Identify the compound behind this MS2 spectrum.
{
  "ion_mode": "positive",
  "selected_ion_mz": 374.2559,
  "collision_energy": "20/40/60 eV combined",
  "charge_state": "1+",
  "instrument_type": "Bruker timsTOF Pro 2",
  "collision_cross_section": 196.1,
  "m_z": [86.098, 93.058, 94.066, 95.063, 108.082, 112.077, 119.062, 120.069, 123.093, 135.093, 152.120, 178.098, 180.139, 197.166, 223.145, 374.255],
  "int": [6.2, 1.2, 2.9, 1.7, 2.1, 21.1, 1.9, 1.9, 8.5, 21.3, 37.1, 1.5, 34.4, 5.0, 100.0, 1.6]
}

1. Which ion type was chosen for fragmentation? [M+H]+
2. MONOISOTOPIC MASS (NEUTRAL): 373.2478
3. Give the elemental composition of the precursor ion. C20H32N5O2+
4. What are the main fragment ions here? 223.145 C12H19N2O2+; 197.166 C11H21N2O+; 180.139 C11H18NO+; 152.120 C8H14N3+; 135.093 C8H11N2+; 123.093 C7H11N2+; 112.077 C6H10NO+; 86.098 C5H12N+
5. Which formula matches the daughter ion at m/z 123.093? C7H11N2+
6. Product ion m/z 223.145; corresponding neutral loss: C8H13N3
7. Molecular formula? C20H31N5O2
8. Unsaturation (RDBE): 8
9. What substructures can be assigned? amide; urea; piperidine; pyrazole
10. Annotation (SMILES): C1(c2cnn(C)c2CNC(=O)NC2CCC(C(=O)N3CCCCC3)C2)CC1
